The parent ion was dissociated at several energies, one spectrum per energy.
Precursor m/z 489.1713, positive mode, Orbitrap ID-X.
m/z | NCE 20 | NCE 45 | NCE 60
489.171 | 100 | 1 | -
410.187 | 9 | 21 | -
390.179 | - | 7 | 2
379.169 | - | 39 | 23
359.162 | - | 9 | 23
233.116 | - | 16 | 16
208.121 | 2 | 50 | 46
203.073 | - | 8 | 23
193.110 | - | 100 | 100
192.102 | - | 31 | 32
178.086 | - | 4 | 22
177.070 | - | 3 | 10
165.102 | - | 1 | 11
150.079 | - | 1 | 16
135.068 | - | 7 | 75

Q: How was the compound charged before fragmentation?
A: [M+H]+
Q: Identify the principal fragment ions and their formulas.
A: 410.187 C21H23FN6O2+; 379.169 C20H20FN6O+; 203.073 C10H8FN4+; 192.102 C11H14NO2+; 178.086 C10H12NO2+; 165.102 C9H13N2O+
Q: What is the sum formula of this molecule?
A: C22H25FN6O4S
Q: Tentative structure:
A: COc1cc(N2CCOCC2)ccc1Nc1ncc(F)c(Nc2ccccc2NS(C)(=O)=O)n1
